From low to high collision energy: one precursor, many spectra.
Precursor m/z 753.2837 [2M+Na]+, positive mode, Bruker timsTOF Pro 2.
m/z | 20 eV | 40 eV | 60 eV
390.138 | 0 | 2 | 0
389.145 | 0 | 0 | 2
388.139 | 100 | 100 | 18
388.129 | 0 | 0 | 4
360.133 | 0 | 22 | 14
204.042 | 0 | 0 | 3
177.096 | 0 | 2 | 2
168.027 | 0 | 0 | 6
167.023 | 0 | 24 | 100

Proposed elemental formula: C19H19N5O3. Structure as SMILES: c1(C(=O)N2CCc3cc(OC)c(OC)cc3C2)ccccc1-n1cnnn1.
